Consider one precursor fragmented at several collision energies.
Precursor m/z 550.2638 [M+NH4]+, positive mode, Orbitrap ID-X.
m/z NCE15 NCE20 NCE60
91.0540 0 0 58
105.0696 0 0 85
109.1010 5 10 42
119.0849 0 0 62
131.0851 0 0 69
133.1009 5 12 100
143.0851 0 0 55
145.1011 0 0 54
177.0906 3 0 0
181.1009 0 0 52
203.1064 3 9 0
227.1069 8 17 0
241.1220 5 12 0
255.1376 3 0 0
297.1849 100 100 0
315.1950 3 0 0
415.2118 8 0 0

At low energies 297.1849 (C20H25O2+) dominates the spectrum; 133.1009 (C10H13+) does so at high energies.
MS2 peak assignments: 297.1849 C20H25O2+; 241.1220 C16H17O2+; 227.1069 C15H15O2+; 181.1009 C14H13+; 145.1011 C11H13+; 143.0851 C11H11+; 133.1009 C10H13+; 131.0851 C10H11+. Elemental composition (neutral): C28H36O10. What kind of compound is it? Terpene lactones. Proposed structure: C=C1CCC2C(C)(COC(=O)CCC(=O)O)C(OC(=O)CCC(=O)O)CCC2(C)C1C=CC1=CCOC1=O. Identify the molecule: Dehydroandrographolide succinate.
